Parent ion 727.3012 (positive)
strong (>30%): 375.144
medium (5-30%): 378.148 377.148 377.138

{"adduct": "[2M+Na]+", "neutral_mass": "352.1554", "formula": "C18H25ClN2O3", "instrument": "Bruker timsTOF Pro 2", "collision_energy": "40 eV", "ccs": "271.6"}
